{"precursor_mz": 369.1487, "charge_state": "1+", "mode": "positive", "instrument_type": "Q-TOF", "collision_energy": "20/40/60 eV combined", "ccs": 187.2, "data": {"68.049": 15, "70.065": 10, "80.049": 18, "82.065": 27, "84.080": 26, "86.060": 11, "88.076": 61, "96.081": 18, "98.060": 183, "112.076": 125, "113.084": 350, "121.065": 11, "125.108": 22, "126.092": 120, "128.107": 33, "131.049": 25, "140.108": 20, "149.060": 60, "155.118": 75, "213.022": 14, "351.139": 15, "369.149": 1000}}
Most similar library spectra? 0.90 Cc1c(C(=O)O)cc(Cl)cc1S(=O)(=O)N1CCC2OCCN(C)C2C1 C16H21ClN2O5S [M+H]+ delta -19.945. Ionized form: [M+H]+. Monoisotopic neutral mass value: 368.1406. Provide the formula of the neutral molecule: C17H24N2O5S. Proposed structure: Cc1cc(C)c(S(=O)(=O)N2CCC3OCCN(C)C3C2)cc1C(=O)O.
